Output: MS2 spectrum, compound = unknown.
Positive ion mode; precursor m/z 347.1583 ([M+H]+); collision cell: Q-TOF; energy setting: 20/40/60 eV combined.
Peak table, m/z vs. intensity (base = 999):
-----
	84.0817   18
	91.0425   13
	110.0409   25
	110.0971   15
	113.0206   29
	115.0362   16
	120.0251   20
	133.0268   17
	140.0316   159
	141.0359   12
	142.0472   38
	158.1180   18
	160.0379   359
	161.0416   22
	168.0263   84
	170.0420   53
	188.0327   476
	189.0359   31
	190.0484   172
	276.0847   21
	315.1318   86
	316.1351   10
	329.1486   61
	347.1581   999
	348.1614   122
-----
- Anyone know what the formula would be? C16H21F3N2O3
- Best-matching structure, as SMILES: COCC1CN(C(=O)c2ccc(C(F)(F)F)nc2C)CC(C)(C)O1
- Name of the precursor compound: 6-(methoxymethyl)-2,2-dimethyl-4-[2-methyl-6-(trifluoromethyl)pyridine-3-carbonyl]morpholine
